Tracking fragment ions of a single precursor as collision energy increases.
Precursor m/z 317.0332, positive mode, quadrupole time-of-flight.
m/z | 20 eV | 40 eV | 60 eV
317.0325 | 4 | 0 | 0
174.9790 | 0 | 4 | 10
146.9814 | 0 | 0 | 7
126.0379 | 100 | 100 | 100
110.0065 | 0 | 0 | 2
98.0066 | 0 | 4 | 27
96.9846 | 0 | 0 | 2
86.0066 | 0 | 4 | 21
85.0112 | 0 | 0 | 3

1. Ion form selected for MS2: [M+H]+
2. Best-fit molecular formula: C13H11ClF2N2OS
3. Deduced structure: CC(C)(NC(=O)c1ccc(F)c(Cl)c1F)c1nccs1
